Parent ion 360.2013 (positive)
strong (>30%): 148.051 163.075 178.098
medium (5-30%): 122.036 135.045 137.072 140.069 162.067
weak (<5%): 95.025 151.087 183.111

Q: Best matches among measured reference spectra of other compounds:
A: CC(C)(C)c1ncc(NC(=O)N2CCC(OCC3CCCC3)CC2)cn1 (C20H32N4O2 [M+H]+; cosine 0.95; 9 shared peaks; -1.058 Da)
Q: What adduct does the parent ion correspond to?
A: [M+H]+
Q: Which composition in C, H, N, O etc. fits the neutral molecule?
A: C16H24F3N5O
Q: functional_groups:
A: tertiary amine, urea, piperazine, pyrimidine, trifluoromethyl
Q: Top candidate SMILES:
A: CC(N1CCN(C(=O)Nc2cnc(C(C)(C)C)nc2)CC1)C(F)(F)F
Q: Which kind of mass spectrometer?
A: Bruker timsTOF Pro 2
Q: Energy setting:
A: 60 eV
Q: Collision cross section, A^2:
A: 193.9
